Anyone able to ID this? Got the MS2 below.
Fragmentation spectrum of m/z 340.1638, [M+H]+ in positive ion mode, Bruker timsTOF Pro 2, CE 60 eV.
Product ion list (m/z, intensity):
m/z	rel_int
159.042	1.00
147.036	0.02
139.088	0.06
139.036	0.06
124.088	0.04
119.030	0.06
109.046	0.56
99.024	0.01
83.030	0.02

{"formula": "C17H20F3N3O", "smiles": "Cc1nnc(C2CCCN(Cc3ccccc3C(F)(F)F)C2C)o1"}
